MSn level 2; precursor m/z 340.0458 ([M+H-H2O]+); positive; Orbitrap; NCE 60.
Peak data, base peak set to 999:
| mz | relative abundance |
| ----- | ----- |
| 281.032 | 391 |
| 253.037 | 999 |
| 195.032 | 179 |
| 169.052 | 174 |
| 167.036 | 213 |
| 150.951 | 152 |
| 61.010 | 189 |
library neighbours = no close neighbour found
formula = C17H11NO8
rdbe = 13
class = Benzenoids > Phenanthrenes and derivatives
np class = Alkaloids > Tyrosine alkaloids > Aporphine alkaloids
smiles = COc1cc(O)cc2c1cc([N+](=O)[O-])c1c(C(=O)O)cc3c(c12)OCO3
name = Aristolochic acid d
main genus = Aristolochia
